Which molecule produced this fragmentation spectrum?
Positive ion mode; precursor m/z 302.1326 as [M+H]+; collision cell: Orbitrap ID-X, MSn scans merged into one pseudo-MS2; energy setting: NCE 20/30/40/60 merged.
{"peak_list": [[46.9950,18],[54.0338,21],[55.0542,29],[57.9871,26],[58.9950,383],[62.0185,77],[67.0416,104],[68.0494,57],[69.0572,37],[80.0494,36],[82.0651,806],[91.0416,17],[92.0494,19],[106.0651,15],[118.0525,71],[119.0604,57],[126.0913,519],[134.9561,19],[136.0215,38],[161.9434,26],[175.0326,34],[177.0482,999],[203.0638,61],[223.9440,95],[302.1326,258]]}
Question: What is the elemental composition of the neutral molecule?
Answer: C16H19N3OS
Question: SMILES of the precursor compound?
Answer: O=C(CCC1CCNC1)Nc1ccc(-c2nccs2)cc1
